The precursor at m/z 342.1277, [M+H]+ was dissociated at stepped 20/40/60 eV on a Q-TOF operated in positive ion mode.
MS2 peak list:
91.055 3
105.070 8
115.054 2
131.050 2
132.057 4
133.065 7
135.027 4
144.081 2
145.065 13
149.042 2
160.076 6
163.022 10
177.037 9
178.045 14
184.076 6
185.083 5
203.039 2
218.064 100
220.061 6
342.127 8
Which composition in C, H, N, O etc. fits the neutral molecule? C18H19N3O2S. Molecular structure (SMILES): COc1ccc(C)cc1-c1csc(Cn2c(C)cc(C)nc2=O)n1.
